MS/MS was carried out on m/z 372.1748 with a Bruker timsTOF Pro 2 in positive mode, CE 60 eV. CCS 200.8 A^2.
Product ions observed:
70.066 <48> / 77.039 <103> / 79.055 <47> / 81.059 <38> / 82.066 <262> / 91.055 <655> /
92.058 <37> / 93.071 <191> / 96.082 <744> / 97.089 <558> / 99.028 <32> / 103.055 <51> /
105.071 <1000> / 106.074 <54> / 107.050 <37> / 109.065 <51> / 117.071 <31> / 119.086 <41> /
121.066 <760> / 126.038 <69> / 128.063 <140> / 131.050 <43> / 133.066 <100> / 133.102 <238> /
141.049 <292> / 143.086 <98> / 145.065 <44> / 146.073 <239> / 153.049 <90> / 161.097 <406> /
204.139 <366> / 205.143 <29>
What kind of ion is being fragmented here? [M+H]+. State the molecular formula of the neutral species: C20H25N3O2S. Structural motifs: amide, tertiary amine, benzene ring, piperidine, thiazole. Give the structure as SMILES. Cc1ccc(OC2CCN(CC(=O)Nc3nc4c(s3)CCC4)CC2)cc1.
